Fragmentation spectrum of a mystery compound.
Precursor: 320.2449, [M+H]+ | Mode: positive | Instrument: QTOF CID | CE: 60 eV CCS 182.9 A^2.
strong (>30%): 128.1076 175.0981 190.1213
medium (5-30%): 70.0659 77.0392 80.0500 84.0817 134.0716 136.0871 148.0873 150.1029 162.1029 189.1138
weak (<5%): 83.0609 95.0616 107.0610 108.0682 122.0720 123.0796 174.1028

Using [M+H]+, the arithmetic 320.2449 - 1.0073 gives 319.2376 Da for M.
8 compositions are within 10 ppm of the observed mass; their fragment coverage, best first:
C17H29N5O +1.3 ppm, 100%
C16H33NO5 +5.5 ppm, 54%
C15H34N3O2P -3.9 ppm, 27%
m/z 107.0610 unexplained by C16H33NO5; explained by C17H29N5O as C6H7N2+.
The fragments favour C17H29N5O (+1.3 ppm; RDBE 6).
The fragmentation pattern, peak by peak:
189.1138 C10H13N4+, loss of C7H17NO
175.0981 C9H11N4+, loss of C8H19NO
162.1029 C9H12N3+, loss of C8H18N2O
134.0716 C7H8N3+, loss of C10H22N2O
128.1076 C7H14NO+, loss of C10H16N4
80.0500 C5H6N+, loss of C12H24N4O
70.0659 C4H8N+, loss of C13H22N4O
Cleavage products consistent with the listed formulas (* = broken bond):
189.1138 *N1CCN(c2cc(C3CC3)n[nH]2)CC1
175.0981 *CCN1CCN(c2cc(*)n[nH]2)CC1
128.1076 *CCN1CCOCC1C
This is 4-{2-[4-(3-cyclopropyl-1H-pyrazol-5-yl)piperazin-1-yl]ethyl}-3-methylmorpholine (C17H29N5O): CC1COCCN1CCN1CCN(c2cc(C3CC3)n[nH]2)CC1
